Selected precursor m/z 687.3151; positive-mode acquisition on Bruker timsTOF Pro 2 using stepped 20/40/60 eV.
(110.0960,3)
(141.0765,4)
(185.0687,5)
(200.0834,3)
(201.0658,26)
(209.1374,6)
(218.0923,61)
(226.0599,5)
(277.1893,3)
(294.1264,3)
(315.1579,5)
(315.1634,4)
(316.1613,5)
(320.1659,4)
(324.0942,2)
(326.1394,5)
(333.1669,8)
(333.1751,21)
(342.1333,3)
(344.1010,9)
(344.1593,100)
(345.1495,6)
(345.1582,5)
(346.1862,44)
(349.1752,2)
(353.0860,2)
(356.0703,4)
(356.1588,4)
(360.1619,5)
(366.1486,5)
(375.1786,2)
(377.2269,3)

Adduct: [2M+H]+
Formula: C18H21N3O4
Fragments: 344.1593 C18H22N3O4+, 226.0599 C12H8N3O2+, 218.0923 C11H12N3O2+, 201.0658 C11H9N2O2+
Smiles: O=C(CC1CCCCO1)NCc1cccc(-n2ccc(C(=O)O)n2)c1
